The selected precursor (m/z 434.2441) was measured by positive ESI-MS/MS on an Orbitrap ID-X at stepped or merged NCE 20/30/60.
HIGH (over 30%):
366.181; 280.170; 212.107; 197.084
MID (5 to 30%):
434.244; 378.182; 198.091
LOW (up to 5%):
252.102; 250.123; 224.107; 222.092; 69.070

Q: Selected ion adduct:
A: [M+H]+
Q: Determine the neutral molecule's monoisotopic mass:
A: 433.2365
Q: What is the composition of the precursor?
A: C26H32N3O3+
Q: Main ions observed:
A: 366.181 C21H24N3O3+, 212.107 C14H14NO+, 197.084 C13H11NO+
Q: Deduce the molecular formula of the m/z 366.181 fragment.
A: C21H24N3O3+
Q: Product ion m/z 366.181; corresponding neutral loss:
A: C5H8
Q: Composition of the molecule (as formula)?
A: C26H31N3O3
Q: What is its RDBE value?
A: 13
Q: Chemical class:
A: Benzopyrans / 1-benzopyrans
Q: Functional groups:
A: lactam; benzene ring; indole; piperazine; pyrrolidine
Q: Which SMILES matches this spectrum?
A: C=CC(C)(C)c1[nH]c2cc3c(cc2c1CC1NC(=O)C2CCCN2C1=O)C=CC(C)(C)O3
Q: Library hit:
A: Asperversiamide F
Q: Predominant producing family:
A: Trichocomaceae
